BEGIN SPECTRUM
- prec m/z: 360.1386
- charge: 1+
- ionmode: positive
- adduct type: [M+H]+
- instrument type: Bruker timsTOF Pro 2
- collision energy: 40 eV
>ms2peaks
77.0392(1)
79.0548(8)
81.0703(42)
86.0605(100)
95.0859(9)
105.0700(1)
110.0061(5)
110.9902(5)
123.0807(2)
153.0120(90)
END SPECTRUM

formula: C18H21N3O3S
groups: amide, morpholine, thiophene
smiles: O=C(CC1C=CCCC1)N1CCOCC1c1nnc(-c2cccs2)o1
